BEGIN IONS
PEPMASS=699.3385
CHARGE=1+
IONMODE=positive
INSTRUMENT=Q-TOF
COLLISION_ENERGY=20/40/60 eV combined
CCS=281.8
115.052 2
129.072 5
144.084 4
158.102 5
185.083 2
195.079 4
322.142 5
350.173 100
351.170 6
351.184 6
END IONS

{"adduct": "[2M+H]+", "neutral_mass": "349.1651", "formula": "C18H19N7O", "precursor_ion": "C36H39N14O2+", "smiles": "Cc1nc(C(=O)N2Cc3ccccc3C3(CCC3)C2)nn1-c1nnc[nH]1"}
